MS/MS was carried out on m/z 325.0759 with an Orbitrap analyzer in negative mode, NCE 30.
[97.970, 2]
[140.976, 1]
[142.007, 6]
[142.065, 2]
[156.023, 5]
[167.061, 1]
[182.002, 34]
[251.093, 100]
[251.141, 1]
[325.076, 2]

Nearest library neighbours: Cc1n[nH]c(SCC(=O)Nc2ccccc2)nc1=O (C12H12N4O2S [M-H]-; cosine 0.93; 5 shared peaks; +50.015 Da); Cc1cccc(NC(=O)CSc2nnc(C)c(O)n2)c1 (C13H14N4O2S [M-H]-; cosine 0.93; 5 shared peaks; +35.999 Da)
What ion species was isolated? [M-H]-
What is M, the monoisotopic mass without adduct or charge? 326.0837
Empirical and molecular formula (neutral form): C16H14N4O2S
What's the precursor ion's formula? C16H13N4O2S-
Predicted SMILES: Cc1n[nH]c(SCC(=O)Nc2ccc3ccccc3c2)nc1=O
